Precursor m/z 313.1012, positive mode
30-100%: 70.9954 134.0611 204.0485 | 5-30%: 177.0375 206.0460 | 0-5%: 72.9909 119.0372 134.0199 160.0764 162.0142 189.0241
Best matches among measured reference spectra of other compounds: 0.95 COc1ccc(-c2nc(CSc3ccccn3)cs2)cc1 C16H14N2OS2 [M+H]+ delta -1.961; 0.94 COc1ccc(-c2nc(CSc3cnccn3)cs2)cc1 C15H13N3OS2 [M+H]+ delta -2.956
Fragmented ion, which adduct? [M+H]+
Molecular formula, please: C17H16N2O2S
Annotate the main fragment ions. 204.0485 C11H10NOS+; 189.0241 C10H7NOS+
Candidate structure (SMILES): COc1ccc(-c2nc(COc3ccc(C)cn3)cs2)cc1
Instrument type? Bruker timsTOF Pro 2
Which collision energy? 40 eV
CCS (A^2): 172.3
